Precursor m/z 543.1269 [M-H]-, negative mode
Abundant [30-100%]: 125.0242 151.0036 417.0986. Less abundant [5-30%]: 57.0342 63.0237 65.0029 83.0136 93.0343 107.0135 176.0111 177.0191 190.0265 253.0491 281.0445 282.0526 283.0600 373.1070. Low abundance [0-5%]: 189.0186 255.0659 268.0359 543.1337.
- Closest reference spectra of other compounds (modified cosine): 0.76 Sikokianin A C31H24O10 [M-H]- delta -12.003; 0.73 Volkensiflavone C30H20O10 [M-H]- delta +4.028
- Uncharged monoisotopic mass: 544.1369
- Which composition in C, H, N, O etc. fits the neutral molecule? C30H24O10
- What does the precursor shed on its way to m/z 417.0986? C6H6O3
- Likely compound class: Biflavonoids and polyflavonoids
- Which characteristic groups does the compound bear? ketone, phenol, alcohol, benzene ring
- Predicted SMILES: c1(O)ccc(C2Oc3cc(O)cc(O)c3C(=O)C2c2c(O)cc(O)c3c2OC(c2ccc(O)cc2)C(O)C3)cc1
- Instrument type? Orbitrap ID-X
- Which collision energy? merged NCE 20/30/60
